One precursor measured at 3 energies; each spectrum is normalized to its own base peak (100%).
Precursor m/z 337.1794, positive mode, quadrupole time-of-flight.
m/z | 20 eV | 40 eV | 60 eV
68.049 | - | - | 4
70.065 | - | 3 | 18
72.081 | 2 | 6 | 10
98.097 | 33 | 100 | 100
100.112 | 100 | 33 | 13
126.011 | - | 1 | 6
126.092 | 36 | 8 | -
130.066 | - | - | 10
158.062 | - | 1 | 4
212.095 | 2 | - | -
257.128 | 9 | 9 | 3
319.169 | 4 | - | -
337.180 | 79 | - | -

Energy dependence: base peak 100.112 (C6H14N+) at low CE -> 98.097 (C6H12N+) at high CE.
- Anyone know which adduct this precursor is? [M+H]+
- Molecular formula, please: C17H25ClN4O
- Elucidated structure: C1CN(C(=O)CN(CC)C2CC2)CCN1Cc1ccc(Cl)cn1
